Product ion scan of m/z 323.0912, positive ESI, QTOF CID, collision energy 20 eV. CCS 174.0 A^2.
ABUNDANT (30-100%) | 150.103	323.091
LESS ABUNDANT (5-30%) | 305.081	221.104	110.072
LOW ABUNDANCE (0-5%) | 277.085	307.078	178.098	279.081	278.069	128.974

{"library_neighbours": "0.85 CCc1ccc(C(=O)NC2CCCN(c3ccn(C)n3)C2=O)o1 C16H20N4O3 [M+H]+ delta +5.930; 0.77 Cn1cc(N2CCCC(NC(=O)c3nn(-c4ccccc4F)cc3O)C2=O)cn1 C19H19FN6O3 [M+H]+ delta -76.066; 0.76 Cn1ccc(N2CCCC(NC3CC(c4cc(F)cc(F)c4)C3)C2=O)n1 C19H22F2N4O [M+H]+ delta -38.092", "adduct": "[M+H]+", "formula": "C14H15ClN4O3", "neutral_losses": "H2O (water) to 305.081", "smiles": "Cn1ccc(N2CCCC(NC(=O)c3ccc(Cl)o3)C2=O)n1", "name": "5-chloro-N-[1-(1-methyl-1H-pyrazol-3-yl)-2-oxopiperidin-3-yl]furan-2-carboxamide"}
